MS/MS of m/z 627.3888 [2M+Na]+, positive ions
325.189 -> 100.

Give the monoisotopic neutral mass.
302.1994
Identify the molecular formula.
C18H26N2O2
Which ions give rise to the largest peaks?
325.189 C18H26N2NaO2+
Instrument:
Bruker timsTOF Pro 2
Which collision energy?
40 eV
Collision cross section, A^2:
255.7
